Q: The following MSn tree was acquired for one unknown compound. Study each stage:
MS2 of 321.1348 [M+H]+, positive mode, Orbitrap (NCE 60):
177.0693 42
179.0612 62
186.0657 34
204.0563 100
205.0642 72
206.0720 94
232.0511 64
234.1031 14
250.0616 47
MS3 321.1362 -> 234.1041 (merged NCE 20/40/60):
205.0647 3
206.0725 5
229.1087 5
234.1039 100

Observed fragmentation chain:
C15H18FN4O3+ -(C3H5NO2)-> C12H13FN3O+
Neutral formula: C15H17FN4O3. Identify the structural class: Diazanaphthalenes / Naphthyridines. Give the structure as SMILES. n1c(N2CCNCC2)c(F)cc2c(=O)c(C(=O)O)cn(CC)c12. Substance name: enoxacin.
